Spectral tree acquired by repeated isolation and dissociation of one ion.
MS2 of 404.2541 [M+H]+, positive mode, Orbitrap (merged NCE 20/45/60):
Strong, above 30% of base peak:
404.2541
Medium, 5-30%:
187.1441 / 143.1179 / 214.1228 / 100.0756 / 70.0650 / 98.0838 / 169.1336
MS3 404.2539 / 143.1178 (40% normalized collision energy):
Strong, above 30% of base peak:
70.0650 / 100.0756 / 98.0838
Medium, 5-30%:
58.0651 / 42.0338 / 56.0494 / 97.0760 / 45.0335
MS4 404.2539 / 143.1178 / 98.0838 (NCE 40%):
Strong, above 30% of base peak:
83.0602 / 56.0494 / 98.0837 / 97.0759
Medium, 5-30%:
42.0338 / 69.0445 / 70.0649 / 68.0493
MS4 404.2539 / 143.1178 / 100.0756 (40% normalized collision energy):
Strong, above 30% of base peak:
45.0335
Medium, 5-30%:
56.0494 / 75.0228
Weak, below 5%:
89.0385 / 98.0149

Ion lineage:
C22H34N3O4+, minus C15H19NO3 gives C7H15N2O+, minus C2H5O gives C5H10N2+
C22H34N3O4+, minus C15H19NO3 gives C7H15N2O+, minus C2H5N gives C5H10NO+
{"formula": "C22H33N3O4", "smiles": "C(CO)N1CCN(CC(O)COc2ccc3c(c2)c(C(C)=O)c(C)n3CC)CC1"}
